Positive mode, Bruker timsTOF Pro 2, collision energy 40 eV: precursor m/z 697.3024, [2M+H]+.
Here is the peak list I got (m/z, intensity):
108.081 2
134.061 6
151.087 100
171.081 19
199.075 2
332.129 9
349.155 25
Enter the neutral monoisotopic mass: 348.1474
Chemical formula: C21H20N2O3
Enter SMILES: COc1ccc2cccc(CC(=O)Nc3ccc(C(N)=O)c(C)c3)c2c1
